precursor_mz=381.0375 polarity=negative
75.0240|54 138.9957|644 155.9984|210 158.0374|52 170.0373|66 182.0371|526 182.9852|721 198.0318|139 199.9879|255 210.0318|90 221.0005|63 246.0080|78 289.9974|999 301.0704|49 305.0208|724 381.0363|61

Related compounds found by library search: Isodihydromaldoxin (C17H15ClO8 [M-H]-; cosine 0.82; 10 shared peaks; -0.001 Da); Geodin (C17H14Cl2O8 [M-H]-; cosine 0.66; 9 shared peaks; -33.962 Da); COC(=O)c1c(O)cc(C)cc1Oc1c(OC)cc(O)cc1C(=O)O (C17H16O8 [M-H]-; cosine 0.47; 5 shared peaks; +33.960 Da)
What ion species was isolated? [M-H]-
Identify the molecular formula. C17H15ClO8
Main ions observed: 305.0208 C15H10ClO5-; 289.9974 C14H7ClO5-; 182.9852 C8H4ClO3-
What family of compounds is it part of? Benzene and substituted derivatives / Diphenylethers
Give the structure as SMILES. COC(=O)c1cc(O)cc(OC)c1Oc1c(Cl)c(C)cc(O)c1C(=O)O
Known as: 3-chloro-6-hydroxy-2-(4-hydroxy-2-methoxy-6-methoxycarbonylphenoxy)-4-methylbenzoic acid
MS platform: Orbitrap ID-X, MSn scans merged into one pseudo-MS2
Collision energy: stepped or merged NCE 20/30/40/60
